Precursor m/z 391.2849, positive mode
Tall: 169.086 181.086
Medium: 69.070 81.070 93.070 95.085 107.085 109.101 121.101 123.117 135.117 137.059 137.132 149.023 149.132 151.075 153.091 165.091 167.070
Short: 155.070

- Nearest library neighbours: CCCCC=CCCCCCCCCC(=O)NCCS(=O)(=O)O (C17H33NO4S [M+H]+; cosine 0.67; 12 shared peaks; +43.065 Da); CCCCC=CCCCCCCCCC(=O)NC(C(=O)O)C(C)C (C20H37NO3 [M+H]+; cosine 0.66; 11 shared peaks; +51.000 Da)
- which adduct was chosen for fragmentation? [M+H]+
- From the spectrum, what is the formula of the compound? C24H38O4
- What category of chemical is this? Lipids and lipid-like molecules / Prenol lipids
- Biosynthetic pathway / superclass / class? Terpenoids > Meroterpenoids
- Compound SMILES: O(C)C1=C(OC)C(O)C(CC=C(C)CCC=C(C)CCC=C(C)C)C(C)C1=O
- Identify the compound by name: antroquinonol
- Where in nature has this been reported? Taiwanofungus camphoratus
- MS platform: Orbitrap ID-X
- Energy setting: NCE 20
